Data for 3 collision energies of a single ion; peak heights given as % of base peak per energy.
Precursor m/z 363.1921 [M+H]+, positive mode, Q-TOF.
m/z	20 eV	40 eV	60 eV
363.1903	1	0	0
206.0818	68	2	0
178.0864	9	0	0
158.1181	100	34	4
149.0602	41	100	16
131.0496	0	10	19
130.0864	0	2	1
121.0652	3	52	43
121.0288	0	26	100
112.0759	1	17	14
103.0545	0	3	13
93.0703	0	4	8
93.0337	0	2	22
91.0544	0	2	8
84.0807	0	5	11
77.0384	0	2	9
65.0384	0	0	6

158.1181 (C8H16NO2+) dominates at low energy and 121.0288 (C7H5O2+) at high energy.
Fragments	206.0818 C11H12NO3+, 158.1181 C8H16NO2+, 149.0602 C9H9O2+, 131.0496 C9H7O+, 121.0652 C8H9O+, 121.0288 C7H5O2+, 112.0759 C6H10NO+, 103.0545 C8H7+
Formula	C19H26N2O5
Smiles	CCOC(=O)C1CCN(C(=O)CNC(=O)c2ccccc2OCC)CC1
